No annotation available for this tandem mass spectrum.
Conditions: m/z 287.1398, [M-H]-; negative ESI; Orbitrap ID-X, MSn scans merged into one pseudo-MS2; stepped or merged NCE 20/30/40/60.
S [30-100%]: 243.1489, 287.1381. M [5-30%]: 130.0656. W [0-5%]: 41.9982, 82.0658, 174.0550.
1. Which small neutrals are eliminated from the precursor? CO2 (carbon dioxide) to 243.1489
2. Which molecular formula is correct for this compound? C16H20N2O3
3. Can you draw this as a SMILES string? CCC(C)C(NC(=O)c1ccc2ccn(C)c2c1)C(=O)O
